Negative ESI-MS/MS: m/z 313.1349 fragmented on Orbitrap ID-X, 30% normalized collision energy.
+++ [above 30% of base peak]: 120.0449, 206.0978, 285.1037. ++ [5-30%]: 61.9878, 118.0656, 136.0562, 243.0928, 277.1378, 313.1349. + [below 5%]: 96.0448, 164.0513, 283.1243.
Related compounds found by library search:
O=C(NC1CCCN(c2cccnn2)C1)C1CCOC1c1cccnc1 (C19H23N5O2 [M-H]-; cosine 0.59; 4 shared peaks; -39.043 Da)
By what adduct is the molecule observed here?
[M-H]-
Elemental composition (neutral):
C18H19FN2O2
Looking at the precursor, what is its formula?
C18H18FN2O2-
Product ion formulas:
285.1037 C16H14FN2O2-, 283.1243 C17H16FN2O-, 164.0513 C9H7FNO-, 136.0562 C8H7FN-, 120.0449 C7H6NO-, 118.0656 C8H8N-, 96.0448 C5H6NO-
What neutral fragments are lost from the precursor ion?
C2H4 (ethylene) to 285.1037, CH2O (formaldehyde) to 283.1243
Proposed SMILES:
Cc1ccc(CNC(=O)C2CCOC2c2ccncc2)cc1F
